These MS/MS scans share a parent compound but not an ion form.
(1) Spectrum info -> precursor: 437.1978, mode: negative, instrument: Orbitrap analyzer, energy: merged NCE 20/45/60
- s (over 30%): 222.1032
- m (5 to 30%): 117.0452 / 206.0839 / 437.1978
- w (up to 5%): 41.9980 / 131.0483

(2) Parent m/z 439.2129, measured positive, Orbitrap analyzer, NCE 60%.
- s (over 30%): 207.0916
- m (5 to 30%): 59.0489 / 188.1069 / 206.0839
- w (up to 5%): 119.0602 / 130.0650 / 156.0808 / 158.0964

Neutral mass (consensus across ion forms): 438.2051 from 437.1978 as [M-H]-; 438.2056 from 439.2129 as [M+H]+
Identify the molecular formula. C27H26N4O2
Fragment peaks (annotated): from the [M+H]+ precursor, 207.0916 C14H11N2+, 206.0839 C14H10N2+, 188.1069 C12H14NO+, 130.0650 C9H8N+, 59.0489 C3H7O+
Compound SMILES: c1ccc2[nH]c(C(NC(=O)Cc3cn(CCOC)c4ccccc34)c3ccccc3)nc2c1
